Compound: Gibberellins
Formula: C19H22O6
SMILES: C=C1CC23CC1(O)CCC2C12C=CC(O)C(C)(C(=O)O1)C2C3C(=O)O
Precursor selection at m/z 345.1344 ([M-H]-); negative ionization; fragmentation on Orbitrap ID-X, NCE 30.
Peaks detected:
[
- 71.0501 [247] C4H7O-
- 73.0294 [42] C3H5O2-
- 83.0502 [178] C5H7O-
- 143.0866 [999] C11H11-
- 161.0972 [101] C11H13O-
- 201.1283 [38] C14H17O-
- 213.1282 [48] C15H17O-
- 221.1330 [420] C17H17-
- 227.1072 [143] C15H15O2-
- 237.1279 [24] C17H17O-
- 239.1435 [445] C17H19O-
- 257.1537 [96] C17H21O2-
- 271.0966 [63] C16H15O4-
- 283.1330 [51] C18H19O3-
- 301.1432 [104] C18H21O4-
- 345.1326 [239] C19H21O6-
]
